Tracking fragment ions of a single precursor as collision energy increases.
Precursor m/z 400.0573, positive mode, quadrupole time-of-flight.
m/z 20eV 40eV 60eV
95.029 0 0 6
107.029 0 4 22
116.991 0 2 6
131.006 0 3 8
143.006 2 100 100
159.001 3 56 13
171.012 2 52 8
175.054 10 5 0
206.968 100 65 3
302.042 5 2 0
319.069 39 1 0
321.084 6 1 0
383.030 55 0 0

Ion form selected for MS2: [M+H]+
Major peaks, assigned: 383.030 C13H17ClFN2O4S2+; 319.069 C13H17ClFN2O2S+; 143.006 C7H5ClF+; 107.029 C7H4F+
Candidate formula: C13H19ClFN3O4S2
Translate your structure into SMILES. Cc1cc(S(=O)(=O)N2CCCC(CNS(N)(=O)=O)C2)c(Cl)cc1F
